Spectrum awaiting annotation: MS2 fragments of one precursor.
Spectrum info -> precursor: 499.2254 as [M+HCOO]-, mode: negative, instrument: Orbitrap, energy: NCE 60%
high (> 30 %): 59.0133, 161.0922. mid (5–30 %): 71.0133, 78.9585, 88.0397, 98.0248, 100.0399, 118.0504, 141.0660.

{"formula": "C17H34N4O10", "groups": "alcohol, primary amine, glycoside", "smiles": "NCC1OC(OC2C(N)CC(N)C(O)C2OC2OC(CO)C(O)C2O)C(N)C(O)C1O", "name": "ribostamycin", "main_genus": "Streptomyces"}
